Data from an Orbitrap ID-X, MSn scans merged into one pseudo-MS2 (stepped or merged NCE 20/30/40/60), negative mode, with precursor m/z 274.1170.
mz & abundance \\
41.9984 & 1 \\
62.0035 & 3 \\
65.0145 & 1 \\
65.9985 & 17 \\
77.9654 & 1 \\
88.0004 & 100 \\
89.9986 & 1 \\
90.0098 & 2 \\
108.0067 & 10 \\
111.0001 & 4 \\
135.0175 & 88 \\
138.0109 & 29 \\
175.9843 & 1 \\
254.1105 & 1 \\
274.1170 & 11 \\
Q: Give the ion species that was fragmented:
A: [M-H]-
Q: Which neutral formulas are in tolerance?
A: C10H13N9O (-0.1 ppm), C12H16F3N3O (-1.0 ppm), C10H21N5S2 (+1.6 ppm), C9H17N5O5 (+4.8 ppm); 6 CHNOPSFCl formulas within 5 ppm
Q: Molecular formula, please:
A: C12H16F3N3O
Q: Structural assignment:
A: CC(C)C1CC(NC(=O)c2[nH]ncc2C(F)(F)F)C1
